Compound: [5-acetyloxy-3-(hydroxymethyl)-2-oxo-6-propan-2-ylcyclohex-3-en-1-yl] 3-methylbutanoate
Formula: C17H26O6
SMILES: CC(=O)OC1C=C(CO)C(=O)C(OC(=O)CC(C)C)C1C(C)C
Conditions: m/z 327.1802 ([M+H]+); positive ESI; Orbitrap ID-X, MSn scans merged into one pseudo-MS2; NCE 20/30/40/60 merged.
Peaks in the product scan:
[
(51.023;17)
(57.033;14)
(57.070;26)
(67.054;9)
(77.039;18)
(79.054;16)
(85.064;14)
(91.054;16)
(95.049;23)
(104.062;10)
(123.044;42)
(137.096;13)
(150.068;18)
(165.091;100)
(207.102;13)
]
